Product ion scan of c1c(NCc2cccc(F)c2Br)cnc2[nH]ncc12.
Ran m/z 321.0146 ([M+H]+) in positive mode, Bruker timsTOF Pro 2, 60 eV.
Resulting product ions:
strong (>30%): 107.049 108.038 [C7H5F+] 134.059 [C6H6N4+] 186.956 [C7H5BrF+]
medium (5-30%): 80.038 106.041 107.030 [C7H4F+] 133.052 [C6H5N4+]
weak (<5%): 105.045 185.064 186.071 241.089 [C13H10FN4+]
